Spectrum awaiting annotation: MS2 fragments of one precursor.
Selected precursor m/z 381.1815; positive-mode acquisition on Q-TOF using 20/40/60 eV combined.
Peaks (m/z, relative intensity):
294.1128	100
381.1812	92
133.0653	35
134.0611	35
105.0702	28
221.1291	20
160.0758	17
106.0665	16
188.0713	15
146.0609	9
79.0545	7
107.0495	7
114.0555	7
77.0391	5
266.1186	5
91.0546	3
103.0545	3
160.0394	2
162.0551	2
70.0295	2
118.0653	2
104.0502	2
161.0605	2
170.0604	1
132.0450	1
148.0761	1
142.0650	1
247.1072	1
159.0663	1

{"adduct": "[M+H]+", "neutral_mass": "380.1736", "precursor_ion": "C22H25N2O4+", "fragments": "294.1128 C18H16NO3+, 134.0611 C8H8NO+, 133.0653 C9H9O+", "neutral_losses": "C4H9NO (morpholine) to 294.1128", "formula": "C22H24N2O4", "rdbe": "12", "groups": "amide; benzene ring; morpholine", "smiles": "Cc1c(NC(=O)C2COc3ccccc3C2)cccc1C(=O)N1CCOCC1"}
